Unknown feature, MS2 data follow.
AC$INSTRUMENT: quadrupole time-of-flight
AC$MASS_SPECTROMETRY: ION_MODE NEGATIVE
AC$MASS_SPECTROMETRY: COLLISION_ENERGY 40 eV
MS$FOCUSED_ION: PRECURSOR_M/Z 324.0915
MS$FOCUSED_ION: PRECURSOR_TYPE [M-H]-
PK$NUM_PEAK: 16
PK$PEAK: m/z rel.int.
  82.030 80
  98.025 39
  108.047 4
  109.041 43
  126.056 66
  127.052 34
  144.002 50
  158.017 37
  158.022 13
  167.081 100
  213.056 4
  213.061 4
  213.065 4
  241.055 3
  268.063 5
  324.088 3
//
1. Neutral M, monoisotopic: 325.0993
2. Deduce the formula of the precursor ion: C15H16ClFN3O2-
3. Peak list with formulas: 167.081 C8H11N2O2-, 144.002 C6H4ClFN-, 126.056 C6H8NO2-, 109.041 C5H5N2O-, 82.030 C4H4NO-
4. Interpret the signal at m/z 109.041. C5H5N2O-
5. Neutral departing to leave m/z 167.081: C7H5ClFN
6. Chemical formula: C15H17ClFN3O2
7. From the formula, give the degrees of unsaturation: 8
8. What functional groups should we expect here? amide, lactam, aniline nitrogen, benzene ring, pyrrolidine, aryl fluoride, aryl chloride
9. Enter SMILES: O=C1CCC(C(=O)NC2CCN(c3ccc(Cl)c(F)c3)C2)N1
10. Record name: (2R)-N-[1-(4-chloro-3-fluorophenyl)pyrrolidin-3-yl]-5-oxopyrrolidine-2-carboxamide
